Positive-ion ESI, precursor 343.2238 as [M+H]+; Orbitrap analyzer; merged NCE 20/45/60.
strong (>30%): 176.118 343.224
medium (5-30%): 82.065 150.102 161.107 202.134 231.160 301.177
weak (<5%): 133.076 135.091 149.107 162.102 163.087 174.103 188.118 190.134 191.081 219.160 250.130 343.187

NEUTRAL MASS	342.2168
PRECURSOR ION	C18H27N6O+
FRAGMENTS	301.177 C15H21N6O+; 231.160 C13H19N4+; 202.134 C12H16N3+; 176.118 C10H14N3+; 150.102 C8H12N3+
NEUTRAL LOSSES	C3H6 (propene) to 301.177
FORMULA	C18H26N6O
RDBE	9
GROUPS	tertiary amine, aniline nitrogen, piperazine, pyrimidine
SMILES	Cc1nc2c(c(N3CCN(Cc4nc(C(C)C)no4)CC3)n1)CCC2
